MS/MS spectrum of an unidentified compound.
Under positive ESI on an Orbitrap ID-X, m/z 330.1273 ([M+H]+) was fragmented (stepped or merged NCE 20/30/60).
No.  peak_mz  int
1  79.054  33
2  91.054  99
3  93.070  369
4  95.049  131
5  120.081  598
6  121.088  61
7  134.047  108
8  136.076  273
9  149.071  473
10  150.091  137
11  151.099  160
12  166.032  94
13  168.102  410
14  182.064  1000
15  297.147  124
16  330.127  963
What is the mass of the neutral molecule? 329.1198. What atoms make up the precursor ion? C17H20N3O2S+. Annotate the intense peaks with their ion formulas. 182.064 C9H12NOS+, 151.099 C9H13NO+, 149.071 C8H9N2O+, 136.076 C8H10NO+, 120.081 C8H10N+. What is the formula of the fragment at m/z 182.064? C9H12NOS+. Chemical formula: C17H19N3O2S. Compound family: Benzimidazoles. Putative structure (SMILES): COc1ccc2nc(SCc3ncc(C)c(OC)c3C)[nH]c2c1. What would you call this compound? Ufiprazole.
